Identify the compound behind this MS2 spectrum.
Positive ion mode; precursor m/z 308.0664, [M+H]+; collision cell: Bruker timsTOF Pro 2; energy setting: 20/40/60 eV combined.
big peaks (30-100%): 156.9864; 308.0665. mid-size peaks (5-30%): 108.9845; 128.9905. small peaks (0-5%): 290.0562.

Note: [M+H]+ assumed; M = 308.0664 - 1.0073 = 307.0591 Da.
10 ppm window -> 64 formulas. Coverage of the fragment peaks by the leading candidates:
C14H11F2N3OS +0.1 ppm, 100%
C13H13ClF3NO2 +1.4 ppm, 100%
C8H11ClFN7O3 -1.5 ppm, 100%
C12H13F3NO3P +2.0 ppm, 100%
Explained-intensity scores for C13H13ClF3NO2 and C14H11F2N3OS are indistinguishable; the molecular formula is C13H13ClF3NO2 (+1.4 ppm, RDBE 6).
Interpretation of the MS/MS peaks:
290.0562 C13H12ClF3NO+, loss of water (H2O)
128.9905 C6H3ClF+, loss of C7H11F2NO2
108.9845 C6H2Cl+, loss of C7H12F3NO2
Annotation: O=C(c1cc(Cl)ccc1F)N1CCC(O)(C(F)F)CC1, C13H13ClF3NO2
